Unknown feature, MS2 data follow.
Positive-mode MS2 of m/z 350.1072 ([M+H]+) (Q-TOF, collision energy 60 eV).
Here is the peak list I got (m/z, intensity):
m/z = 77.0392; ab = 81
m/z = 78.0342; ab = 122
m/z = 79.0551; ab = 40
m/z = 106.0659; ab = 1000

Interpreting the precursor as [M+H]+ gives M = 350.1072 - 1.0073, i.e. 349.0999 Da.
Of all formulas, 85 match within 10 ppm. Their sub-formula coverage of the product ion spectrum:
C18H15N5OS +0.6 ppm, 100%
C13H19NO10 -2.8 ppm, 100%
C13H10F3N9 -3.4 ppm, 100%
No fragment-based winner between C18H15N5OS and C13H19NO10; C18H15N5OS is assigned (+0.6 ppm, RDBE 14).
Taking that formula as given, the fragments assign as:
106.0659 C7H8N+, loss of C11H8N4OS
79.0551 C6H7+, loss of C12H9N5OS
78.0342 C5H4N+, loss of C13H12N4OS
77.0392 C6H5+, loss of C12H11N5OS; phenyl
Record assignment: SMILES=O=c1[nH]c(SCCc2cccnc2)nc2c1cnn2-c1ccccc1; formula=C18H15N5OS
